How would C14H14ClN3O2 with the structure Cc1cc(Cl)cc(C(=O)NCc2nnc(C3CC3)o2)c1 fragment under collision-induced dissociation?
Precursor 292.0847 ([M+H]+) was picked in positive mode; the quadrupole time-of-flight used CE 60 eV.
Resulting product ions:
125.016|100 "C7H6Cl+",89.039|34 "C7H5+",99.000|29,153.012|7 "C8H6ClO+",72.985|3.
